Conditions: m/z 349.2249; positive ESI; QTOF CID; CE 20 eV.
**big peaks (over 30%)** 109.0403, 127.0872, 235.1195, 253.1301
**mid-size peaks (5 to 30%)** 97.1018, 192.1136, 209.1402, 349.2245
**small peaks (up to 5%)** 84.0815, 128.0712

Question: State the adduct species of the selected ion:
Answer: [M+H]+
Question: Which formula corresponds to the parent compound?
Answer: C18H28N4O3
Question: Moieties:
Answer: amide, carbamate, piperidine, pyrazole
Question: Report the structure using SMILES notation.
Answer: O=C(OCC1CCCCC1)N1CCC(NC(=O)c2cnn(C)c2)CC1
